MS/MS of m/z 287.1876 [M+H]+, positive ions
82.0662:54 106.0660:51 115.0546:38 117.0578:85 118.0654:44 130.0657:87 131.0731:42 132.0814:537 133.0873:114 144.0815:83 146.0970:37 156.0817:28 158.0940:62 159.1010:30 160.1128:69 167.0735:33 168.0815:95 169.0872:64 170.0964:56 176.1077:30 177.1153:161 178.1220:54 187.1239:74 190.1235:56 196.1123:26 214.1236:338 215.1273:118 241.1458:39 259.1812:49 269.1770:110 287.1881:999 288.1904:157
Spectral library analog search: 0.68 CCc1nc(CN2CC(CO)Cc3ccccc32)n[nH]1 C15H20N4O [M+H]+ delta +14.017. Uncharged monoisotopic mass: 286.1794. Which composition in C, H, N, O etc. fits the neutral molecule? C16H22N4O. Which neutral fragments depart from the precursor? H2O (water) to 269.1770. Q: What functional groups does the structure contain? alcohol; aniline nitrogen; benzene ring. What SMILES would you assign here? n1(CC)cc(CN2CCC(CCO)c3ccccc32)nn1. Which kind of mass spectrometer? Bruker timsTOF Pro 2. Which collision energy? 20/40/60 eV combined. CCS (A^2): 166.4.
